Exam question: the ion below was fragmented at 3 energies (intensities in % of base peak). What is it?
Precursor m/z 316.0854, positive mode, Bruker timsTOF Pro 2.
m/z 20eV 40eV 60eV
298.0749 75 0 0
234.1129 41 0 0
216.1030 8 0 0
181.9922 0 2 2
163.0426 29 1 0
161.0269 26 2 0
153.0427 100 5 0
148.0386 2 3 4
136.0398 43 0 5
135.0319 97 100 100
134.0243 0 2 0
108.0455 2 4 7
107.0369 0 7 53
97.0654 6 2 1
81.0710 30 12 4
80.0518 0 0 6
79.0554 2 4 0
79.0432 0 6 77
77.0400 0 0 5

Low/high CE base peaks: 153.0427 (C7H7NO3+) / 135.0319 (C7H5NO2+).
Give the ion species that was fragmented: [M+H]+. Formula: C13H17NO6S. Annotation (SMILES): O=C(O)c1cccc(NS(=O)(=O)CC2CCCCO2)c1O.
